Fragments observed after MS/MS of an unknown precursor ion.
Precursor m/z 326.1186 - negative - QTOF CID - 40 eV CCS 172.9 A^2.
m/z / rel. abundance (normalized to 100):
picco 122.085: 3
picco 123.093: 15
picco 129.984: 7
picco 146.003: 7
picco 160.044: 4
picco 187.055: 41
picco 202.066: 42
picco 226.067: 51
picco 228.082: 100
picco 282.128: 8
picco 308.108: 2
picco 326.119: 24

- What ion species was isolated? [M-H]-
- Neutral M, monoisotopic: 327.1253
- Assign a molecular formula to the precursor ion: C14H20N3O4S-
- Fragment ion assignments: 228.082 C9H14N3O2S-; 226.067 C9H12N3O2S-; 202.066 C7H12N3O2S-; 187.055 C7H11N2O2S-; 123.093 C7H11N2-
- The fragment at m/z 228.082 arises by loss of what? C5H6O2
- Anyone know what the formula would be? C14H21N3O4S
- RDBE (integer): 6
- Substructure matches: carboxylic acid, sulfonamide, pyrrolidine, imidazole
- Please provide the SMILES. CC(C)Cn1cnc(S(=O)(=O)N2C3CCC2C(C(=O)O)C3)c1
